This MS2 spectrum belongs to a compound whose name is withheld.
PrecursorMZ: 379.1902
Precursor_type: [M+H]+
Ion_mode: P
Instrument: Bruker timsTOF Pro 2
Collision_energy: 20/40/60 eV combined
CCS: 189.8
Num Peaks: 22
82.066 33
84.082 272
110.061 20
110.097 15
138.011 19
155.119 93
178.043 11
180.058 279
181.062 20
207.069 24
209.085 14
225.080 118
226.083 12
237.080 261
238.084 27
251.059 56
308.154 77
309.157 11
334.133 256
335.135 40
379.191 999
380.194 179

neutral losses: C2H7N (dimethylamine or ethylamine) to 334.133
formula: C19H27ClN4O2
smiles: N1(c2ccccc2Cl)CCCC(NC2CCN(C(=O)NCC)CC2)C1=O
